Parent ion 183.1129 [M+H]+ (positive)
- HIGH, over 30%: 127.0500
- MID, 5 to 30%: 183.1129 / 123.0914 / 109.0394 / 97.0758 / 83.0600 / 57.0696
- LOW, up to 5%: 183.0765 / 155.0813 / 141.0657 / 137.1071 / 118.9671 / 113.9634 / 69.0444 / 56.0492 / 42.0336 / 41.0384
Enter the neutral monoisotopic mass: 182.1055. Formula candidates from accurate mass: C9H14N2O2 (+0.5 ppm). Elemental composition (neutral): C9H14N2O2. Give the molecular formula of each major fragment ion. 141.0657 C6H9N2O2+, 127.0500 C5H7N2O2+, 123.0914 C7H11N2+, 109.0394 C5H5N2O+, 97.0758 C5H9N2+, 83.0600 C4H7N2+, 57.0696 C4H9+, 41.0384 C3H5+. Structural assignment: CCC(C)n1ncc(C(=O)O)c1C. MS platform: Orbitrap ID-X. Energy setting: 30% (normalized).
